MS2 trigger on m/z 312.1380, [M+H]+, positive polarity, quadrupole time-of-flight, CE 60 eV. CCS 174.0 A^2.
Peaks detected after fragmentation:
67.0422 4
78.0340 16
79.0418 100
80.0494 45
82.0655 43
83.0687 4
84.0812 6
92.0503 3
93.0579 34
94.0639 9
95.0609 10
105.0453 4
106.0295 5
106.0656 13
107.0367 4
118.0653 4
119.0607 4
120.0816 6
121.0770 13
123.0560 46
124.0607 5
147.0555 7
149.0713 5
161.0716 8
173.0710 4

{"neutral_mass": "311.1304", "precursor_ion": "C14H22N3O3S+", "fragments": "123.0560 C6H7N2O+; 80.0494 C5H6N+; 79.0418 C5H5N+", "formula": "C14H21N3O3S", "rdbe": "6", "groups": "amide; sulfonamide; pyridine; piperidine", "smiles": "CCCS(=O)(=O)N1CCC(NC(=O)c2ccncc2)CC1", "name": "N-[1-(propane-1-sulfonyl)piperidin-4-yl]pyridine-4-carboxamide"}
